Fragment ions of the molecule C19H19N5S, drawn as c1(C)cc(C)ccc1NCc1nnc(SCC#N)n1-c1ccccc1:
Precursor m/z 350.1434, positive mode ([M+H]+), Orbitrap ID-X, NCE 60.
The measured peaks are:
# mz | Intensity % | annotation
104.0493 | 4 | C7H6N+
105.0696 | 7 | C8H9+
106.0775 | 2 | C8H10+
107.0853 | 3 | C8H11+
117.0570 | 4 | C8H7N+
121.0883 | 3 | C8H11N+
130.0523 | 2 | 
131.0600 | 5 | 
134.0961 | 100 | C9H12N+
150.0244 | 4 | 
176.0275 | 74 | C8H6N3S+
177.0353 | 59 | C8H7N3S+
189.0353 | 10 | C9H7N3S+
217.0541 | 13 | C10H9N4S+
